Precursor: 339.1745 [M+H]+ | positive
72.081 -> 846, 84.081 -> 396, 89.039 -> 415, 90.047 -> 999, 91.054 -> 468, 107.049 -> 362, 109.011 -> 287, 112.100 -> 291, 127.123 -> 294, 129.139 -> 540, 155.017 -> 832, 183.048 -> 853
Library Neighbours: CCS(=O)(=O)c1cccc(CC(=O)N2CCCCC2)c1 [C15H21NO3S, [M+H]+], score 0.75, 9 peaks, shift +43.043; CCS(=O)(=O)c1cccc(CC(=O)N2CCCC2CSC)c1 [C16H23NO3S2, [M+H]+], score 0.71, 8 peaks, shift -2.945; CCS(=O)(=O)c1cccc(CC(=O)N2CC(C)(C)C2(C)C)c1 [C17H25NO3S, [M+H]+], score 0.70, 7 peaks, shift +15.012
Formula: C17H26N2O3S
Precursor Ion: C17H27N2O3S+
Smiles: c1ccc(S(=O)(=O)CC)cc1CC(=O)N1C(C)CN(C)CC1C
Instrument: Bruker timsTOF Pro 2
Collision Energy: 60 eV
Ccs: 178.4
